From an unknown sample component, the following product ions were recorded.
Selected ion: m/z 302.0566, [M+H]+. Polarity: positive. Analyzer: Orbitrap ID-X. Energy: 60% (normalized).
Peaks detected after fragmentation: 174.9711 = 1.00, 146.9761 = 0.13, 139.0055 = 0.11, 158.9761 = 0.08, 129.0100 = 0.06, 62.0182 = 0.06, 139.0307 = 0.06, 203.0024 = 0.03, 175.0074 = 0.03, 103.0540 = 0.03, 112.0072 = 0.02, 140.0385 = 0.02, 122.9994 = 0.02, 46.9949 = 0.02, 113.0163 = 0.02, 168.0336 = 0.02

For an [M+H]+ ion, the uncharged species has mass 302.0566 - 1.0073 = 301.0493 Da.
The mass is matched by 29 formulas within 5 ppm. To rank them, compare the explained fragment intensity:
C10H13ClN5O2P -0.7 ppm, 95%
C11H13Cl2N5O -1.3 ppm, 95%
C7H14ClFN5O3P -4.5 ppm, 86%
Tie-break: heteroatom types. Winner C11H13Cl2N5O (-1.3 ppm, RDBE 7); runner-up C10H13ClN5O2P needs more element kinds.
Given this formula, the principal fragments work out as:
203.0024 C9H9Cl2O+, loss of C2H5N5
175.0074 C8H9Cl2+, loss of C3H5N5O
174.9711 C7H5Cl2O+, loss of C4H9N5
158.9761 C7H5Cl2+, loss of C4H9N5O
146.9761 C6H5Cl2+, loss of C5H9N5O
139.0307 C8H8Cl+, loss of C3H6ClN5O
For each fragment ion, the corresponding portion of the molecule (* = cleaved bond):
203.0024 *Cc1cc(Cl)cc(Cl)c1OCC
158.9761 *Cc1cc(Cl)cc(Cl)c1*
146.9761 *c1cc(Cl)cc(Cl)c1*
In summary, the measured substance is CCOc1c(Cl)cc(Cl)cc1CNc1nnnn1C, of composition C11H13Cl2N5O.
